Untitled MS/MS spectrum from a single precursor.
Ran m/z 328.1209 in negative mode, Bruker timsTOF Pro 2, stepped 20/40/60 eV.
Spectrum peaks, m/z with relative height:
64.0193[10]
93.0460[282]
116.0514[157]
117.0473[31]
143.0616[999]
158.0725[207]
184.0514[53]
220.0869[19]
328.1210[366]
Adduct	[M-H]-
Formula	C19H15N5O
Smiles	Cc1c(C(=O)Nc2cnc3ccccc3c2)cnn1-c1ccccn1
